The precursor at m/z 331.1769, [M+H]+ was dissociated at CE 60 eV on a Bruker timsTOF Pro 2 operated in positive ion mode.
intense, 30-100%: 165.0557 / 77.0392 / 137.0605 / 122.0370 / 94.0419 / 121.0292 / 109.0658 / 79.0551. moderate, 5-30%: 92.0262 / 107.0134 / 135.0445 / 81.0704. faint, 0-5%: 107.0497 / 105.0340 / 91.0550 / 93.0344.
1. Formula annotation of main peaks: 165.0557 C9H9O3+, 137.0605 C8H9O2+, 121.0292 C7H5O2+, 94.0419 C4H4N3+, 77.0392 C6H5+
2. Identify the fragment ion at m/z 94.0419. C4H4N3+
3. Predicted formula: C17H22N4O3
4. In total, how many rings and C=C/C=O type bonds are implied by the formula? 9
5. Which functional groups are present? amide, methoxy, benzene ring, piperidine
6. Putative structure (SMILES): COc1ccc(C(=O)N2CCCCC2c2n[nH]c(C)n2)cc1OC
